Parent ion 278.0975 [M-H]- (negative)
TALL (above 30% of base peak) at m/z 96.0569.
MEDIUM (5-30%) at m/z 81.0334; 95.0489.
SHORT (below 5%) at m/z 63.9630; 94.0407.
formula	C13H17N3O2S
smiles	CC(CS(=O)(=O)Nc1ccnn1C)c1ccccc1
instrument	Bruker timsTOF Pro 2
collision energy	40 eV
ccs	164.0
